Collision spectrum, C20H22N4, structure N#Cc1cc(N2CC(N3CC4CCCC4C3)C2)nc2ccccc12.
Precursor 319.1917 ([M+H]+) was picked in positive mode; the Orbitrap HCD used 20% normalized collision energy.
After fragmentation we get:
Abundant (above 30% of base peak): m/z 210.103 [C13H12N3+] / 319.192 [C20H23N4+]
Less abundant (5-30%): m/z 124.112 [C8H14N+] / 136.112 [C9H14N+] / 182.071 [C11H8N3+]
Low abundance (below 5%): m/z 150.128 [C10H16N+] / 208.087 [C13H10N3+]
